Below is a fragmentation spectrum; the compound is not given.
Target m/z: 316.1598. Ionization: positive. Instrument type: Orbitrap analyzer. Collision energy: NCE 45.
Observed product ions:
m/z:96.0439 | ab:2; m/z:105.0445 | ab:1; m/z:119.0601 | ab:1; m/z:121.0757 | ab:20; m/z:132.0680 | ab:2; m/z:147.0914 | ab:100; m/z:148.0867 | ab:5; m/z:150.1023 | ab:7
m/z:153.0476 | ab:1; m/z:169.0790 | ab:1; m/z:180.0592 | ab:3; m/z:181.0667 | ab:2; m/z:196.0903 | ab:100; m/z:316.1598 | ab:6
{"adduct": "[M+H]+", "neutral_mass": "315.1518", "precursor_ion": "C16H22N5S+", "fragments": "196.0903 C9H14N3S+; 150.1023 C8H12N3+; 148.0867 C8H10N3+; 147.0914 C9H11N2+; 121.0757 C7H9N2+", "formula": "C16H21N5S", "smiles": "CSc1nc(C)c(C)c(N2CCN(c3ccccn3)CC2)n1"}
